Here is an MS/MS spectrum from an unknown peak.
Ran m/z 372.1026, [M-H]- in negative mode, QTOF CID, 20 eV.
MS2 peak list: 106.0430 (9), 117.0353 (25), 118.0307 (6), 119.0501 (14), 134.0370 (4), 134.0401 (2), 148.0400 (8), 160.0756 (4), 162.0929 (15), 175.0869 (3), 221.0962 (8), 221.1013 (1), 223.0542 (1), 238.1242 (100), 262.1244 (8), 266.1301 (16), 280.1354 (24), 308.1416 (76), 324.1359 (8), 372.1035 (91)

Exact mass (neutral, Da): 373.1096
What's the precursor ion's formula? C18H18N3O4S-
Peak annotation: 175.0869 C10H11N2O-; 162.0929 C10H12NO-; 160.0756 C10H10NO-; 119.0501 C8H7O-; 118.0307 C7H4NO-; 117.0353 C8H5O-
What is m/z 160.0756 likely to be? C10H10NO-
What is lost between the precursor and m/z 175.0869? C8H7NO3S
What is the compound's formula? C18H19N3O4S
Note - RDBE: 11
Which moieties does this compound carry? amide, sulfonamide, benzene ring
Resolved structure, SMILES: CC(=O)Nc1cccc(C(C)NS(=O)(=O)Cc2noc3ccccc23)c1
